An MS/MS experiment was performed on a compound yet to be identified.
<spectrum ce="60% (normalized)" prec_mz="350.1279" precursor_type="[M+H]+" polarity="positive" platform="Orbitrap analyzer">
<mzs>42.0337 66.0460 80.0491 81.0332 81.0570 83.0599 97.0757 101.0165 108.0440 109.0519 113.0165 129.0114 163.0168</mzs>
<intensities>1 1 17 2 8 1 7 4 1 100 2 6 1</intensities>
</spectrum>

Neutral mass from [M+H]+: 350.1279 - 1.0073 = 349.1206 Da.
5 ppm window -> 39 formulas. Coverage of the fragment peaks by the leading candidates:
C15H19N5O3S -0.7 ppm, 100%
C13H21FN3O5P +1.0 ppm, 100%
C12H20FN5O4S -4.0 ppm, 100%
Parsimony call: C15H19N5O3S (-0.7 ppm, RDBE 9) beats C13H21FN3O5P, which covers the fragments equally but needs more heteroatom kinds.
Identify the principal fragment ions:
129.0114 C4H5N2OS+, loss of C11H15N3O2
101.0165 C3H5N2S+, loss of C12H15N3O3
97.0757 C5H9N2+, loss of C10H11N3O3S
81.0570 C5H7N+, loss of C10H13N4O3S
80.0491 C5H6N+, loss of C10H14N4O3S
Portions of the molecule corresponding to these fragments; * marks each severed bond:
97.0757 *n1nc(C)cc1C
The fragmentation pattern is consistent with n1(C)cnc(S(=O)(=O)NCC(c2ccco2)n2nc(C)cc2C)c1, formula C15H19N5O3S.
